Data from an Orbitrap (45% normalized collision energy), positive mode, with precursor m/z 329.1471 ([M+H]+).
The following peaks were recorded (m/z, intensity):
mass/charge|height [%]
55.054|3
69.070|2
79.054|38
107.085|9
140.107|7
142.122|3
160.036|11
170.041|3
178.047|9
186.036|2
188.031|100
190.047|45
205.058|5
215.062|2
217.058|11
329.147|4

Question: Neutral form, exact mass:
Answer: 328.1399
Question: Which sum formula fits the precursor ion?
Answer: C16H20F3N2O2+
Question: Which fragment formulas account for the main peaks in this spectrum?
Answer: 217.058 C9H8F3N2O+; 190.047 C8H7F3NO+; 188.031 C8H5F3NO+; 160.036 C7H5F3N+; 79.054 C6H7+
Question: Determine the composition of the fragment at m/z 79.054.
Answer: C6H7+
Question: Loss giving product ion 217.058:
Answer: C7H12O
Question: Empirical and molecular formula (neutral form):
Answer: C16H19F3N2O2
Question: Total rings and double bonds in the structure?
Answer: 7
Question: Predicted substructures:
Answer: amide; alcohol; pyridine; pyrrolidine; trifluoromethyl
Question: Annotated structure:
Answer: Cc1nc(C(F)(F)F)ccc1C(=O)N1CCC(O)C12CCCC2
